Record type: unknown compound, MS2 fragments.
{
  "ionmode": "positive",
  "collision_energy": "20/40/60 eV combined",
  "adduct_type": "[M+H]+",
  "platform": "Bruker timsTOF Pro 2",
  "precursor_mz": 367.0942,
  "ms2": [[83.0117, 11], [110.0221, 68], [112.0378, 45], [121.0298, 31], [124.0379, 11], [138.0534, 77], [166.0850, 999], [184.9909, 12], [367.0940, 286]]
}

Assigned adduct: [M+H]+. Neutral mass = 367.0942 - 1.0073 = 366.0869 Da.
Mass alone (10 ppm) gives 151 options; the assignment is C14H17F3N2O4S, error +2.2 ppm, RDBE 6.
Proposed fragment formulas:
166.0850 C7H11F3N+, loss of C7H7NO4S
138.0534 C5H7F3N+, loss of C9H11NO4S
112.0378 C3H5F3N+, loss of C11H13NO4S
110.0221 C3H3F3N+, loss of C11H15NO4S
For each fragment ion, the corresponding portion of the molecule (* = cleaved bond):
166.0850 *C1CCN(CC(F)(F)F)CC1
Conclusion: N-[1-(2,2,2-trifluoroethyl)piperidin-4-yl]-1,3-dioxaindane-5-sulfonamide, C14H17F3N2O4S, FC(F)(F)CN1CCC(NS(=O)(=O)c2ccc3c(c2)OCO3)CC1.
